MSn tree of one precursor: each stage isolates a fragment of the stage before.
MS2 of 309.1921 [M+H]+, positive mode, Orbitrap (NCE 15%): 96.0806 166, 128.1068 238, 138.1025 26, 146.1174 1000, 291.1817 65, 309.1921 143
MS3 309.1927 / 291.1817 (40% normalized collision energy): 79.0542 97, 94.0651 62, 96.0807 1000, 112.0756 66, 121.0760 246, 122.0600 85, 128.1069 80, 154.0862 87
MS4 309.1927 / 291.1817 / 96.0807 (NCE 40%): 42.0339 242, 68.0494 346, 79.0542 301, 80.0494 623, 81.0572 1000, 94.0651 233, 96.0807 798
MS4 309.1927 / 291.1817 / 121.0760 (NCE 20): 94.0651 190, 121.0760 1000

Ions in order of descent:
C15H25N4O3+, minus H2O gives C15H23N4O2+, minus C9H13N3O2 gives C6H10N+
C15H25N4O3+, minus H2O gives C15H23N4O2+, minus C8H14N2O2 gives C7H9N2+
formula: C15H24N4O3
smiles: C1CN(C(=O)NC2CCc3[nH]ncc3C2)CCC1(O)COC
